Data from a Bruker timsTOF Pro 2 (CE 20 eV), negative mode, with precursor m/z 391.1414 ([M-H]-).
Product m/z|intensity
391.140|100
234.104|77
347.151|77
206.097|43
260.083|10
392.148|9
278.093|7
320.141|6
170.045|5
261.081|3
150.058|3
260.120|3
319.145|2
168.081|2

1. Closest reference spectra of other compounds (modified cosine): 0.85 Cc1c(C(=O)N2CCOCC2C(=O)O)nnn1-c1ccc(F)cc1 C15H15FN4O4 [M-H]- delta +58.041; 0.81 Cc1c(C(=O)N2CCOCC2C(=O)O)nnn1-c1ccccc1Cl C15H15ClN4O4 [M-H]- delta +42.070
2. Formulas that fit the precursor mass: C14H25F4N2O4P (-0.3 ppm), C21H20N4O4 (+0.6 ppm), C13H27F2N2O7P (-9.5 ppm), C17H22FN6O2P (-10.0 ppm); 135 CHNOPSFCl formulas within 10 ppm
3. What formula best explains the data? C21H20N4O4
4. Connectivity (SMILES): O=C(c1nnn(-c2ccc(-c3ccccc3)cc2)c1C)N1CCOCC1C(=O)O
